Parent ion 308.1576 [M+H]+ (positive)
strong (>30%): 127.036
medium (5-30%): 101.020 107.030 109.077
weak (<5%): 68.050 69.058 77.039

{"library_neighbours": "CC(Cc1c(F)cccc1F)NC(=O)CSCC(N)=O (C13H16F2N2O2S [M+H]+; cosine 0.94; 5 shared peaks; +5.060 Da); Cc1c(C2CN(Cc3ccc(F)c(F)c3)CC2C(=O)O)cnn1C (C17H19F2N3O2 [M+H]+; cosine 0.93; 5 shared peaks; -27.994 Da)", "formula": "C16H19F2N3O", "smiles": "CCC(NC(=O)Cc1c(C)n[nH]c1C)c1cc(F)ccc1F", "instrument": "Bruker timsTOF Pro 2", "collision_energy": "60 eV", "ccs": "179.9"}
